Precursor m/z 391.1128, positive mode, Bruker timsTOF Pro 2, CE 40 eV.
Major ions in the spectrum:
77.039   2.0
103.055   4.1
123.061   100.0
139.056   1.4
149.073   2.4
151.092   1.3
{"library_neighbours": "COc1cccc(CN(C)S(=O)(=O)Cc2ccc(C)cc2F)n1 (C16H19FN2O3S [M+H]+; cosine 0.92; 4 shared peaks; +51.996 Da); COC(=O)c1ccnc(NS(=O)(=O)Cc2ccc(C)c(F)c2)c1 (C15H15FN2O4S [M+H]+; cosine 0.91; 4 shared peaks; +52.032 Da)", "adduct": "[M+H]+", "candidate_formulas": "C12H25ClFN4O3PS (-0.6 ppm), C11H21ClF2N6O3S (+0.7 ppm), C19H19FN2O4S (+1.5 ppm), C9H20F5N4O5P (-9.3 ppm); 171 CHNOPSFCl formulas within 10 ppm", "formula": "C19H19FN2O4S", "smiles": "COc1ccc(-c2noc(C(C)S(=O)(=O)Cc3ccc(F)cc3C)n2)cc1", "name": "5-{1-[(4-fluoro-2-methylphenyl)methanesulfonyl]ethyl}-3-(4-methoxyphenyl)-1,2,4-oxadiazole"}
